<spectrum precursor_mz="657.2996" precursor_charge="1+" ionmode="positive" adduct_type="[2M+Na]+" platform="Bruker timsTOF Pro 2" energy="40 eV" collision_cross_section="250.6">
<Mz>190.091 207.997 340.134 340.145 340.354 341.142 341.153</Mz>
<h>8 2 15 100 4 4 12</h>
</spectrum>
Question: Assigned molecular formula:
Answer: C17H20FN3O2
Question: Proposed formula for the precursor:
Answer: C34H40F2N6NaO4+
